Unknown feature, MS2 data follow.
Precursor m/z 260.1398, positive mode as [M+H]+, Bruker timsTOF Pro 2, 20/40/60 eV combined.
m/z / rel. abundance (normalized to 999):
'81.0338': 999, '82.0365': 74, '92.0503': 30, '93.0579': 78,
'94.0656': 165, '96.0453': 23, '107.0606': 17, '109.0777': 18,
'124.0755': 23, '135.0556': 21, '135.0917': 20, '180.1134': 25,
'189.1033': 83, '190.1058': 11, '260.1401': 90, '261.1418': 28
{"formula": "C14H17N3O2", "smiles": "c1ccc(CN(Cc2ccco2)C(=O)C(C)N)cn1"}
